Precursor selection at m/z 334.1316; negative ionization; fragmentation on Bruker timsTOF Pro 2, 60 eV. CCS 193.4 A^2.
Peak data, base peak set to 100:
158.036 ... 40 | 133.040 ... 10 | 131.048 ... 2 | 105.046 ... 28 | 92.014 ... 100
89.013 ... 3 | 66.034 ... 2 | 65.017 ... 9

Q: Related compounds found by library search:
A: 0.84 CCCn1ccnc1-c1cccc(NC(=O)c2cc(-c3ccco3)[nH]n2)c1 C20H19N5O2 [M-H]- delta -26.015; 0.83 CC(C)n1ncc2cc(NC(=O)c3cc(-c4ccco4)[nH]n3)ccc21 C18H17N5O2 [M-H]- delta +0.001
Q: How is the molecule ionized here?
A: [M-H]-
Q: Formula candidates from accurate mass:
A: C11H23F2NO8 (-0.9 ppm), C18H17N5O2 (+1.9 ppm), C10H22ClN9S (-5.6 ppm), C15H27ClNO3P (-8.4 ppm), C9H24F2N5O2PS (+9.7 ppm); 50 CHNOPSFCl formulas within 10 ppm
Q: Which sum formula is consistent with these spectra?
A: C18H17N5O2
Q: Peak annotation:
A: 158.036 C8H4N3O-, 133.040 C7H5N2O-, 105.046 C6H5N2-
Q: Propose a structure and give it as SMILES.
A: C(C)(C)n1cc2ccc(NC(=O)c3cc(-c4ccco4)[nH]n3)cc2n1
Q: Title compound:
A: 5-(furan-2-yl)-N-[2-(propan-2-yl)-2H-indazol-6-yl]-1H-pyrazole-3-carboxamide
